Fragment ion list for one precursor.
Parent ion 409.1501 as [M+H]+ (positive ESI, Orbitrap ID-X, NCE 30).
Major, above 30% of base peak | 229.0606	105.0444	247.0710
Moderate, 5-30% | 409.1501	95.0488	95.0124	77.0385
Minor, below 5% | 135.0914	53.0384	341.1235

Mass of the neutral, [M+H]+ basis: 409.1501 - 1.0073 = 408.1428 Da
Accurate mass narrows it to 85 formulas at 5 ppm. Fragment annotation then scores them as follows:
C11H18F2N10O5 -0.4 ppm, 100%
C16H21ClN8O3 +0.8 ppm, 100%
C19H22F2N4O2S -0.8 ppm, 100%
C15H21N8O4P +1.2 ppm, 100%
C21H20N4O5 -1.3 ppm, 100%
Coverage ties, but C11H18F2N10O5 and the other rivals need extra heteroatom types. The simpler C21H20N4O5 is right (-1.3 ppm; RDBE 14).
Explaining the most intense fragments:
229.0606 C12H9N2O3+, loss of C9H12N2O2
105.0444 C6H5N2+, loss of C15H16N2O5
95.0124 C5H3O2+, loss of C16H18N4O3
77.0385 C6H5+, loss of C15H16N4O5; phenyl
Record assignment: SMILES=COc1cc(=O)n(-c2ccccc2)nc1C(=O)N1CCN(C(=O)c2ccco2)CC1; formula=C21H20N4O5
Exact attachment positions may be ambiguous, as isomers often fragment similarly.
